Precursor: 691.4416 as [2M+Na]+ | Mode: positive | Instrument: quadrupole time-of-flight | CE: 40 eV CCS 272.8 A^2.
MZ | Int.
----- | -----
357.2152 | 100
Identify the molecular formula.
C19H30N2O3
Assign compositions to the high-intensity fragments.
357.2152 C19H30N2NaO3+
Double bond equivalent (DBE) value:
6
